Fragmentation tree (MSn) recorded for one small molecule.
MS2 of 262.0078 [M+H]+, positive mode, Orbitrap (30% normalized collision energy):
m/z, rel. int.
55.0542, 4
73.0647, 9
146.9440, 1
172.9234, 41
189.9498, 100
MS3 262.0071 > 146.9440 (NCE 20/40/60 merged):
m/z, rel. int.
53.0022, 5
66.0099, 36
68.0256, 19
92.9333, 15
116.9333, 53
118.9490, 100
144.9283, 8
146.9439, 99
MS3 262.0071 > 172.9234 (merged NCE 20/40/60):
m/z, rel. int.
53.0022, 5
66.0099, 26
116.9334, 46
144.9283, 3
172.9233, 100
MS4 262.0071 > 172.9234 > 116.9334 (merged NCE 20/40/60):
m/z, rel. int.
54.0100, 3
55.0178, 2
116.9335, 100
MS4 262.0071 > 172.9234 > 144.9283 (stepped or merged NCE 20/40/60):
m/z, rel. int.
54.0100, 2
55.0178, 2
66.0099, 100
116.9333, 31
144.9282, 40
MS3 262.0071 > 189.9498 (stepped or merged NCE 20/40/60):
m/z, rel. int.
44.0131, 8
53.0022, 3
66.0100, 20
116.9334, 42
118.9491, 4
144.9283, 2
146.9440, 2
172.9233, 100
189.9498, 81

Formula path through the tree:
C9H13BrNO3+ -(C5H9NO2)-> C4H4BrO+
C9H13BrNO3+ -(C4H11NO)-> C5H2BrO2+ -(C2O2)-> C3H2Br+
C9H13BrNO3+ -(C4H11NO)-> C5H2BrO2+ -(CO)-> C4H2BrO+
C9H13BrNO3+ -(C4H8O)-> C5H5BrNO2+
Q: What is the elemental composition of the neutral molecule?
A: C9H12BrNO3
Q: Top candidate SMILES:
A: CC(C)(CO)NC(=O)c1ccc(Br)o1
